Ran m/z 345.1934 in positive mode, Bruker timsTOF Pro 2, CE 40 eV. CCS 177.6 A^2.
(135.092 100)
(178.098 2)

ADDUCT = [M+H]+
CANDIDATE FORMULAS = C12H26F2N4O5 (-2.9 ppm), C18H24N4O3 (+3.7 ppm), C18H32O2S2 (+5.1 ppm), C23H24N2O (-8.0 ppm), C12H29FN4O4S (-9.4 ppm); 41 CHNOPSFCl formulas within 10 ppm
FORMULA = C18H24N4O3
FRAGMENTS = 135.092 C8H11N2+
SMILES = COc1cccc(OCCNC(=O)NCc2cn3c(n2)CCCC3)c1
